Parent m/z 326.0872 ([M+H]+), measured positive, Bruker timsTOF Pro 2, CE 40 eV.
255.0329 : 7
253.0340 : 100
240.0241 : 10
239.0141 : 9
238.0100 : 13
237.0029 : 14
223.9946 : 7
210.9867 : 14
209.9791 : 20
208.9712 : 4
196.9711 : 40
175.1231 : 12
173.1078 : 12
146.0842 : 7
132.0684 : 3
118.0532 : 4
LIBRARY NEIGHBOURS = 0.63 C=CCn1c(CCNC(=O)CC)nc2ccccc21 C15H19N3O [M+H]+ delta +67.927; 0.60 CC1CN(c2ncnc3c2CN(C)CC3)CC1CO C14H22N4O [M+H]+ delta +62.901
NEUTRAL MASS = 325.0790
FORMULA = C14H20BrN3O
PRECURSOR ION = C14H21BrN3O+
FRAGMENTS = 253.0340 C11H14BrN2+, 240.0241 C10H13BrN2+, 238.0100 C10H11BrN2+, 237.0029 C10H10BrN2+, 223.9946 C9H9BrN2+, 175.1231 C11H15N2+, 173.1078 C11H13N2+
GROUPS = amide, primary amine, secondary amine, benzene ring, aryl bromide
SMILES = NCCNCC(=O)NCC1(c2ccccc2Br)CC1
